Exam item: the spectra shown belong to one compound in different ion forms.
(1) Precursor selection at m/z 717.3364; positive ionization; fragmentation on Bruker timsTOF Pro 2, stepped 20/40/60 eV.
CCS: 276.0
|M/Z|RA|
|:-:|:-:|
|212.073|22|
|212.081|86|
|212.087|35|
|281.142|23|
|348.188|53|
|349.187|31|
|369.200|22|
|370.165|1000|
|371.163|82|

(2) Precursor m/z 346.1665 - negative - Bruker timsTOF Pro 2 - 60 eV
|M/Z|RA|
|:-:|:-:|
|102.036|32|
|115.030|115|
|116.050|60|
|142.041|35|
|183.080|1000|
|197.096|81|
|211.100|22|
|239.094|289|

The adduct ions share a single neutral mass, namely 347.1736 from 717.3364 as [2M+Na]+, 347.1738 from 346.1665 as [M-H]-.
FORMULA: C20H21N5O
FRAGMENTS: from the [M-H]- precursor, 239.094 C13H11N4O-, 142.041 C8H4N3-, 116.050 C8H6N-, 115.030 C7H3N2-, 102.036 C7H4N-
NAME: 3-cyclopropyl-5-{4-[2-(1H-pyrrol-2-yl)pyrrolidine-1-carbonyl]phenyl}-1H-1,2,4-triazole
SMILES: O=C(c1ccc(-c2nc(C3CC3)n[nH]2)cc1)N1CCCC1c1ccc[nH]1
